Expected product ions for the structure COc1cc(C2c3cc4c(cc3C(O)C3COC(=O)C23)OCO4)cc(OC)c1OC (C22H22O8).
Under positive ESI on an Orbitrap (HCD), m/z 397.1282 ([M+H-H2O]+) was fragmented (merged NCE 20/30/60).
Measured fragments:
(85.0283 : 27) C4H5O2+
(119.0854 : 100)
(147.0441 : 30) C9H7O2+
(185.0598 : 43) C12H9O2+
(195.0660 : 39) C10H11O4+
(229.0500 : 77) C13H9O4+
(239.0709 : 55) C15H11O3+
(267.0655 : 47) C16H11O4+
(282.0897 : 86) C17H14O4+
(283.0613 : 33) C16H11O5+
(313.1083 : 83) C18H17O5+
(397.1300 : 62) C22H21O7+
